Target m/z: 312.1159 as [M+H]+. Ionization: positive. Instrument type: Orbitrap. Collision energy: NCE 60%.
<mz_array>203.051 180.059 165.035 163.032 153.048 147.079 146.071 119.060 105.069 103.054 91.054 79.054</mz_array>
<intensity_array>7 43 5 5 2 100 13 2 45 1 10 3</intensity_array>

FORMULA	C17H17N3OS
FRAGMENTS	203.051 C10H9N3S+; 180.059 C8H10N3S+; 163.032 C8H7N2S+; 105.069 C8H9+; 91.054 C7H7+
GROUPS	amide; benzene ring; thiophene; pyrazole
NAME	N-[2-METHYL-5-(1H-PYRAZOL-5-YL)THIOPHEN-3-YL]-3-PHENYLPROPANAMIDE
SMILES	Cc1sc(-c2ccn[nH]2)cc1NC(=O)CCc1ccccc1
